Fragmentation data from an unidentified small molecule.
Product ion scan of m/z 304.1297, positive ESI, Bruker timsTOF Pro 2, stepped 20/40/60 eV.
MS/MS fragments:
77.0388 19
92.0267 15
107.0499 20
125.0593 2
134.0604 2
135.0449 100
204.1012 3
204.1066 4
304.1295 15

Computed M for [M+H]+: 304.1297 - 1.0073 = 303.1224
37 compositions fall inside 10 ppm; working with C15H17N3O4 (+1.7 ppm; RDBE 9).
The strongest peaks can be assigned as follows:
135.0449 C8H7O2+, loss of C7H11N3O2; methylenedioxybenzyl or methoxybenzoyl
107.0499 C7H7O+, loss of C8H11N3O3
77.0388 C6H5+, loss of C9H13N3O4; phenyl
Observed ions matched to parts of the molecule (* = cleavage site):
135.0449 *C(=O)c1cccc(OC)c1
107.0499 *c1cccc(OC)c1
77.0388 *c1cccc(*)c1
Annotation: COc1cccc(C(=O)NC2COCC2Oc2cn[nH]c2)c1, C15H17N3O4
